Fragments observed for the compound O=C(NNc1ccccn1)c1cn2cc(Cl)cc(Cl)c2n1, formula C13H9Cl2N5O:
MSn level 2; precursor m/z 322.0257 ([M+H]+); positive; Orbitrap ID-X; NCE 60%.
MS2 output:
- Dominant (above 30% of base peak): 230.973
- Intermediate (5-30%): 93.045 [C5H5N2+] 157.956 184.967 [C7H3Cl2N2+] 186.983 [C7H5Cl2N2+] 202.978 304.016 [C13H8Cl2N5+]
- Minor (below 5%): 66.034 94.053 [C5H6N2+] 149.998 [C7H3ClN2+] 163.967 211.978 [C8H4Cl2N3+]
